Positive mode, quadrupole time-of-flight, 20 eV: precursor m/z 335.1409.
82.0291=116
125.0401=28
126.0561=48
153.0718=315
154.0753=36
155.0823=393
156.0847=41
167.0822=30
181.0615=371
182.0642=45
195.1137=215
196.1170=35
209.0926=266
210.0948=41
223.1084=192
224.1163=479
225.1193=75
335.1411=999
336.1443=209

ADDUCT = [M+H]+
FORMULA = C17H19FN2O4
FRAGMENTS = 209.0926 C10H13N2O3+, 153.0718 C9H10FO+, 82.0291 C4H4NO+
SMILES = CCC(Oc1ccccc1F)C(=O)N1CC(c2cc(CO)on2)C1
